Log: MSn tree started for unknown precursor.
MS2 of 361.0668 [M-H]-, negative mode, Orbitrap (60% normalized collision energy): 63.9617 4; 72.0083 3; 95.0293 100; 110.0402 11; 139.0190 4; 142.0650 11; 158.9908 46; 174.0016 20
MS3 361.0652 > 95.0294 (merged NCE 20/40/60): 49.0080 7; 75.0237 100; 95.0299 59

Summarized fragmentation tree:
C17H14FN2O4S- -(C11H10N2O4S)-> C6H4F-
Which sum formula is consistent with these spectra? C17H15FN2O4S. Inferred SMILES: O=C(O)C(Cc1c[nH]c2ccccc12)NS(=O)(=O)c1ccc(F)cc1. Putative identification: L-Tryptophan, N-((4-fluorophenyl)sulfonyl)-.
